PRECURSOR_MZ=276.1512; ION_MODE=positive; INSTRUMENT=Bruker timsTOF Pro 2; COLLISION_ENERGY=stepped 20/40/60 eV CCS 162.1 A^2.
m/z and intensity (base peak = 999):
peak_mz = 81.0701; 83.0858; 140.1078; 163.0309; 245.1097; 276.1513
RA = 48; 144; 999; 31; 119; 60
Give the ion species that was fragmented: [M+H]+. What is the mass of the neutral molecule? 275.1434. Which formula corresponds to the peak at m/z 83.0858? C6H11+. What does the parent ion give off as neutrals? CH5N (methylamine) to 245.1097. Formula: C15H18FN3O. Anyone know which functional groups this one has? amide, aniline nitrogen, nitrile, benzene ring, aryl fluoride. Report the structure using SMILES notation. CNC(=O)C1CCC(Nc2cccc(F)c2C#N)CC1. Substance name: 4-[(2-cyano-3-fluorophenyl)amino]-N-methylcyclohexane-1-carboxamide.
